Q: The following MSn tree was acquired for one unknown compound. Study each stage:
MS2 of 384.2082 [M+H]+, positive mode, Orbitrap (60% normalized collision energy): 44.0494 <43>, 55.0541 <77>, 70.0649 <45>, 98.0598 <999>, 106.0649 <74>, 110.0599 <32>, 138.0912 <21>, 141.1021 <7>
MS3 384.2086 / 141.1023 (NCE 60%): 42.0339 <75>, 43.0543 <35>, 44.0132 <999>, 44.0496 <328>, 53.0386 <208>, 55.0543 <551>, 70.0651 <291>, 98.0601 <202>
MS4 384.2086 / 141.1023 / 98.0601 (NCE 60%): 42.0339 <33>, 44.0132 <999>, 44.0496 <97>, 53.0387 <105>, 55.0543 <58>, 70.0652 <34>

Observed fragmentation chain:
C22H27FN3O2+, minus C15H14FNO gives C7H13N2O+, minus C2H5N gives C5H8NO+
FORMULA: C22H26FN3O2
CLASS: Organoheterocyclic compounds > Azaspirodecane derivatives
SMILES: O=C1NCN(c2ccccc2)C12CCN(CCCOc1ccc(F)cc1)CC2
NAME: Spiramide
